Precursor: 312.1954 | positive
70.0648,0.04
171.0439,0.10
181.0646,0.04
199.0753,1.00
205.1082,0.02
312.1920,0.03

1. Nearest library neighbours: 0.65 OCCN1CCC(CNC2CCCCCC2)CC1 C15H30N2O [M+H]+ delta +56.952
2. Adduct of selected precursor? [M+H]+
3. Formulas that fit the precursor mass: C10H23F2N7O2 (0.0 ppm), C20H25NO2 (-1.3 ppm), C11H27FN5O2P (-1.7 ppm), C15H25F4NO (+2.9 ppm), C17H26FNO3 (-5.0 ppm); 12 CHNOPSFCl formulas within 5 ppm
4. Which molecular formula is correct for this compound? C20H25NO2
5. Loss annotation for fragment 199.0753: C7H15N
6. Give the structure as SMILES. CCOc1ccc2ccccc2c1C(=O)NC1CCCCCC1
7. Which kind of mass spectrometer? Orbitrap ID-X
8. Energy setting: NCE 30
